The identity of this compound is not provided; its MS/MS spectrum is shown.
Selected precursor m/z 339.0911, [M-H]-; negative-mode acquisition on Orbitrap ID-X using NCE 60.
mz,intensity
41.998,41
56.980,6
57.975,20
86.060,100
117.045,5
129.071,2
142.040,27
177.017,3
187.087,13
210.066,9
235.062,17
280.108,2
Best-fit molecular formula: C17H16N4O2S. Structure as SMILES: c12cccnc1nc(-c1cccc(NC(=S)NC(=O)CCC)c1)o2. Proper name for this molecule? N-butyryl-N'-(3-[1,3]oxazolo[4,5-b]pyridin-2-ylphenyl)thiourea.
